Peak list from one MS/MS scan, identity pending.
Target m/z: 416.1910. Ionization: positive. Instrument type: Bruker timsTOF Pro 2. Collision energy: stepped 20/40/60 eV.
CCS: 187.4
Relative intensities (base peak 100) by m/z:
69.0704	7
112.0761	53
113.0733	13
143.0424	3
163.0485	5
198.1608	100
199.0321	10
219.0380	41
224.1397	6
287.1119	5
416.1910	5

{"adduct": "[M+H]+", "neutral_mass": "415.1831", "precursor_ion": "C18H25F3N5O3+", "formula": "C18H24F3N5O3", "groups": "urea, pyridine, piperidine, piperazine, trifluoromethyl", "smiles": "C1CCCN(C(=O)N2CCN(C(=O)Nc3cccn(CC(F)(F)F)c3=O)CC2)C1", "name": "N-[2-oxo-1-(2,2,2-trifluoroethyl)-1,2-dihydropyridin-3-yl]-4-(piperidine-1-carbonyl)piperazine-1-carboxamide"}
